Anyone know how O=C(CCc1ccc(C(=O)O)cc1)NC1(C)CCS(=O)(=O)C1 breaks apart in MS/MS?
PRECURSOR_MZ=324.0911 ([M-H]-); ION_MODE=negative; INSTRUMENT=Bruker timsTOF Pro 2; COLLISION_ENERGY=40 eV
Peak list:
# m/z intensity Ion
63.963 18 O2S-
78.986 65 CH3O2S-
131.017 7 C5H7O2S-
131.050 10 C9H7O-
148.077 100 C9H10NO-
188.107 4 C12H14NO-
192.067 8 C10H10NO3-
200.108 5 C13H14NO-
CCS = 175.5
